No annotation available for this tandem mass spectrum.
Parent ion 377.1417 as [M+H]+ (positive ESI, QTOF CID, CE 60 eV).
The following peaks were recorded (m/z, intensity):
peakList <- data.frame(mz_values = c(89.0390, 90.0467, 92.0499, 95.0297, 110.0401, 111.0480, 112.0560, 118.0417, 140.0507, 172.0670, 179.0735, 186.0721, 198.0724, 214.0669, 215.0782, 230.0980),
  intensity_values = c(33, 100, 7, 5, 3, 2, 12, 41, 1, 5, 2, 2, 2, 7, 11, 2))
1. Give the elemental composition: C21H17FN4O2
2. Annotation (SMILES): COc1cc(F)ccc1NC(=O)c1ccc(Cn2nnc3ccccc32)cc1
